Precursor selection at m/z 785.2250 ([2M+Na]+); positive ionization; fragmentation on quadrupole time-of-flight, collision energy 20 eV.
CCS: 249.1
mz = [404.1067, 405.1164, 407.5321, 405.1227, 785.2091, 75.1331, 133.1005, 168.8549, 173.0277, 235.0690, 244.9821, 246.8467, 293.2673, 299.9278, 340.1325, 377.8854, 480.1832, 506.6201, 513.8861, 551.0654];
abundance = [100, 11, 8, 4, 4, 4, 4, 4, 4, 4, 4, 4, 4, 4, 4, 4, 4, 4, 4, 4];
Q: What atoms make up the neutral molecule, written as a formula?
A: C19H18F3NO4
Q: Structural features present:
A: carboxylic acid, amide, benzene ring, trifluoromethyl
Q: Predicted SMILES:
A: CC(C(=O)O)c1cccc(NC(=O)Cc2cccc(OCC(F)(F)F)c2)c1
